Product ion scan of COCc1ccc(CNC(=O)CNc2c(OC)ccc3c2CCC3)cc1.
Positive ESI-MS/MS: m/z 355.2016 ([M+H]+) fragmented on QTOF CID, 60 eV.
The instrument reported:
91.054,27|103.054,13|105.070,15|119.049,13|144.081,34|145.089,37|146.061,61|148.076,20|160.076,100|161.084,99|176.108,24
CCS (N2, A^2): 193.0
